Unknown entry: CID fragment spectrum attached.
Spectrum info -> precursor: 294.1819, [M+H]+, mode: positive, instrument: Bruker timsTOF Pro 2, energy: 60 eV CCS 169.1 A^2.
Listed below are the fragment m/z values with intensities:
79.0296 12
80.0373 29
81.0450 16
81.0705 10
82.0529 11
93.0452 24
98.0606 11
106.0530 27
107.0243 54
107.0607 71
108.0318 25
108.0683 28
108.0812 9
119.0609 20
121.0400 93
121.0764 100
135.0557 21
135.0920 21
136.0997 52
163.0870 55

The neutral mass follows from [M+H]+ as 294.1819 - 1.0073 = 293.1746 Da.
Candidates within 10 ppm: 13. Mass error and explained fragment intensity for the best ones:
C15H23N3O3 +2.3 ppm, 100%
C13H20FN7 -6.1 ppm, 63%
C8H20FN9O2 +7.6 ppm, 40%
Of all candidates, C15H23N3O3 explains the product ions best (+2.3 ppm, RDBE 6).
Major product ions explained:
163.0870 C9H11N2O+, loss of C6H13NO2
136.0997 C8H12N2+, loss of C7H12NO3
121.0764 C7H9N2+, loss of C8H15NO3
121.0400 C6H5N2O+, loss of C9H19NO2
107.0607 C6H7N2+, loss of C9H17NO3
107.0243 C5H3N2O+, loss of C10H21NO2
80.0373 C4H4N2+, loss of C11H20NO3
Parts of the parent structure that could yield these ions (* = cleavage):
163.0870 *C(=O)c1cnc2n1CCCCC2
136.0997 *c1cnc2n1CCCCC2
Pretty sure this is 4-{5H,6H,7H,8H,9H-imidazo[1,2-a]azepine-3-carbonyl}-3-(methoxymethyl)morpholine, C15H23N3O3, SMILES COCC1COCCN1C(=O)c1cnc2n1CCCCC2.
